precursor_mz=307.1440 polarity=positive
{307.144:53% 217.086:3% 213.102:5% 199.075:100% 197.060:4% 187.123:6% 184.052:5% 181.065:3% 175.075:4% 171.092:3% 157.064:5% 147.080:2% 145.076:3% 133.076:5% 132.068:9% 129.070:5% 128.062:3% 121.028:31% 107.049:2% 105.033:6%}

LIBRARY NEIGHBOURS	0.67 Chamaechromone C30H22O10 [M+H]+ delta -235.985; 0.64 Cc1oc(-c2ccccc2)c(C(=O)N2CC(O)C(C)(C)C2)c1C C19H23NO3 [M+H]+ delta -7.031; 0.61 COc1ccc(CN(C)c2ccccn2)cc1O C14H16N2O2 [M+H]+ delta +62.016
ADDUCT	[M+H]+
FORMULA	C19H18N2O2
GROUPS	ketone, aniline nitrogen, benzene ring
SMILES	Nc1ccccc1NC1=C2C(=O)c3ccccc3OC2CCC1
INSTRUMENT	Orbitrap ID-X
COLLISION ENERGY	merged NCE 20/30/45/60
